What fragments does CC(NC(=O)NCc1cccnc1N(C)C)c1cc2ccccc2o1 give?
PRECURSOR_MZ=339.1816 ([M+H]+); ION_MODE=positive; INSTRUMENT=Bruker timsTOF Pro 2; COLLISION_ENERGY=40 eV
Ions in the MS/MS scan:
92.050 25
108.068 2
108.081 2
115.055 2
117.070 5
121.076 2
123.092 32
135.092 100
145.065 23
178.098 6
CCS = 177.1
